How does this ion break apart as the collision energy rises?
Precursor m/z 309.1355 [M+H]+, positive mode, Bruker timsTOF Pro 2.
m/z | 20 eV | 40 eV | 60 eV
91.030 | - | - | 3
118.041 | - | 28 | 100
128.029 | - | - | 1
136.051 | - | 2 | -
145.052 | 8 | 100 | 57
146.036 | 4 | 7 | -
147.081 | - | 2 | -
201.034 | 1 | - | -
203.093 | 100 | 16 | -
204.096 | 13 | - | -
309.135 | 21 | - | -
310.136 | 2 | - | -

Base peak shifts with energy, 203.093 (C10H11N4O+) first, then 118.041 (C6H4N3+) at the top of the ramp.
1. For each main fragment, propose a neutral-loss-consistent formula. 203.093 C10H11N4O+, 145.052 C7H5N4+, 118.041 C6H4N3+
2. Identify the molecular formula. C17H16N4O2
3. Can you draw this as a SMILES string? CC1COc2ccccc2CN1C(=O)c1ccc2nc[nH]c2n1
